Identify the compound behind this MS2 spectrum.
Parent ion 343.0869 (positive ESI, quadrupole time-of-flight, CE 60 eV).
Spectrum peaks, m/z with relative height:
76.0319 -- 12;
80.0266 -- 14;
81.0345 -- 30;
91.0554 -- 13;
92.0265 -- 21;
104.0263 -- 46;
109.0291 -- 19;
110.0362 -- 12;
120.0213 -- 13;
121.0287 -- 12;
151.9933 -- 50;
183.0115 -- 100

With [M+H]+ as the ion type, we get M = 343.0869 - 1.0073 = 342.0796.
Mass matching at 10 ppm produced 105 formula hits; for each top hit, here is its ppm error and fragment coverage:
C10H20Cl2N6OS 0.0 ppm, 100%
C13H15FN4O4S -0.5 ppm, 100%
C14H19N2O4PS -2.0 ppm, 100%
C16H14N4O3S +2.8 ppm, 100%
Candidate C16H14N4O3S preferred (+2.8 ppm, RDBE 12); candidates such as C10H20Cl2N6OS achieve the same coverage only with more heteroatom kinds.
The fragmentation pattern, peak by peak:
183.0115 C8H7O3S+, loss of C8H8N4
76.0319 C6H4+, loss of C10H11N4O3S
Explained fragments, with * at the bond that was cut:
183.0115 *C(=O)c1ccccc1S(C)(=O)=O
Taken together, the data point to 2-methanesulfonyl-N-[3-(4H-1,2,4-triazol-3-yl)phenyl]benzamide (C16H14N4O3S; S(C)(=O)(=O)c1ccccc1C(=O)Nc1cccc(-c2nnc[nH]2)c1).
